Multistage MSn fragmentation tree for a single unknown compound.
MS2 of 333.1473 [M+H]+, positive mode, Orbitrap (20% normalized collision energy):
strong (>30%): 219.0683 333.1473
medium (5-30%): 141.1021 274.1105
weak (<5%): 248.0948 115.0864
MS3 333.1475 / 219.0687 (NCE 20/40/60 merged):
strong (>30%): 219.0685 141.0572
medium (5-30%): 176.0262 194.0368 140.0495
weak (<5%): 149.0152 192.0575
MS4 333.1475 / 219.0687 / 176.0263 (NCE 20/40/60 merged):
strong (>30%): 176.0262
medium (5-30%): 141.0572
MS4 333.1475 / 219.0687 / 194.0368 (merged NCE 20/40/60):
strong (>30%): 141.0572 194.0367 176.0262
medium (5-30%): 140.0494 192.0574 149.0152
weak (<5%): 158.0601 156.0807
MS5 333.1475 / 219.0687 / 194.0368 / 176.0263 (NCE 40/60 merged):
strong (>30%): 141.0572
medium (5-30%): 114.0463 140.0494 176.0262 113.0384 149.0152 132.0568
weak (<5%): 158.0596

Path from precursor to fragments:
C17H22ClN4O+, minus C5H10N2O gives C12H12ClN2+, minus C2H5N gives C10H7ClN+
{"formula": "C17H21ClN4O", "smiles": "CNC(=O)CN1CCN(c2ccc3ccc(Cl)c(C)c3n2)CC1"}
